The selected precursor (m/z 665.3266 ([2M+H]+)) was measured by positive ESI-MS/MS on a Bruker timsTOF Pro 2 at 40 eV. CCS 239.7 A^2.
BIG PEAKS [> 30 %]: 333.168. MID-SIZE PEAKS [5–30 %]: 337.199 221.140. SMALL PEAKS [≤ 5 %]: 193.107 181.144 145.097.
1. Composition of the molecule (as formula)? C15H20N6O3
2. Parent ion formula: C30H41N12O6+
3. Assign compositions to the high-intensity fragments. 333.168 C15H21N6O3+, 221.140 C11H17N4O+, 181.144 C9H17N4+
4. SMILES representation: CC(NC(=O)Cn1[nH]c(=O)ccc1=O)c1nnc2n1CCCCC2
